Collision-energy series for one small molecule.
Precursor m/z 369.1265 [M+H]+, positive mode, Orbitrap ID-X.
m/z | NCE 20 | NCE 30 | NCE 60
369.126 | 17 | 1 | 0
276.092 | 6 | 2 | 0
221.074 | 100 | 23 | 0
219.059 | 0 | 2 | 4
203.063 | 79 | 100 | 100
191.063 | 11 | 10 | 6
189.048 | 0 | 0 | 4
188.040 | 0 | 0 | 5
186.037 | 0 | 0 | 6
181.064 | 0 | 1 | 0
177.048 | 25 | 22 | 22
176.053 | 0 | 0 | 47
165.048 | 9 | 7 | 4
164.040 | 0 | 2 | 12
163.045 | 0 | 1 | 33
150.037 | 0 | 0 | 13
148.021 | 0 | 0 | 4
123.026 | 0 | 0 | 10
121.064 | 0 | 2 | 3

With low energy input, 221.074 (C11H13N2OS+) is the prominent product ion; with high energy input, 203.063 (C11H11N2S+) is.
What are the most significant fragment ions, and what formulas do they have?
221.074 C11H13N2OS+; 203.063 C11H11N2S+; 191.063 C10H11N2S+; 177.048 C9H9N2S+; 176.053 C10H10NS+; 164.040 C8H8N2S+; 150.037 C8H8NS+
Empirical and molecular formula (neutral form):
C20H20N2O3S
Top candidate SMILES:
Cc1cccc2sc(N3CC(OC(=O)C(C)Oc4ccccc4)C3)nc12
